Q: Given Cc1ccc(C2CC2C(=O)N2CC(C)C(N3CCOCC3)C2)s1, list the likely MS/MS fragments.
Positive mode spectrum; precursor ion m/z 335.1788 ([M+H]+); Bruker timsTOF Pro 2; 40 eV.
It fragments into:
* m=84.081;h=24 <C5H10N+>
* m=129.103;h=13 <C6H13N2O+>
* m=131.050;h=13 <C9H7O+>
* m=132.057;h=32 <C9H8O+>
* m=137.043;h=100 <C8H9S+>
* m=147.027;h=28 <C9H7S+>
* m=150.014;h=40 <C8H6OS+>
* m=165.038;h=65 <C9H9OS+>
